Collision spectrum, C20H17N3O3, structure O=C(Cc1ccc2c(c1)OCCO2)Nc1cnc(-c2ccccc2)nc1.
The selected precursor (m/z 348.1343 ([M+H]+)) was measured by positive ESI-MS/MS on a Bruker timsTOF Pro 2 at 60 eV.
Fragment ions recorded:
m/z 77.039 intensidad 0.10 = C6H5+ / m/z 91.055 intensidad 0.09 = C7H7+ / m/z 104.050 intensidad 0.27 = C7H6N+ / m/z 105.034 intensidad 0.06 = C7H5O+ / m/z 116.050 intensidad 0.03 = C8H6N+ / m/z 118.065 intensidad 0.10 = C8H8N+ / m/z 120.020 intensidad 0.03 = C5H2N3O+ / m/z 121.065 intensidad 0.06 = C8H9O+ / m/z 123.045 intensidad 0.17 = C7H7O2+ / m/z 131.049 intensidad 0.02 = C9H7O+ / m/z 143.061 intensidad 0.06 / m/z 145.077 intensidad 1.00 / m/z 149.060 intensidad 0.38 = C9H9O2+ / m/z 170.072 intensidad 0.03 = C10H8N3+ / m/z 171.056 intensidad 0.04 / m/z 172.088 intensidad 0.66 = C10H10N3+ / m/z 198.067 intensidad 0.60 = C11H8N3O+
Collision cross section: 190.6
